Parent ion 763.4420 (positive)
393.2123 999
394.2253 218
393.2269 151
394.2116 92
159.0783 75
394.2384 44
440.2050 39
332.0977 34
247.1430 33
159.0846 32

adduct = [2M+Na]+
neutral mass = 370.2256
formula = C22H30N2O3
rdbe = 9
groups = amide; alcohol; benzene ring; pyrrolidine
smiles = O=C(CCC1CCC1)NC1CN(C(=O)c2cccc3c2CCCC3)CC1O
instrument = Bruker timsTOF Pro 2
collision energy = 60 eV
ccs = 275.3
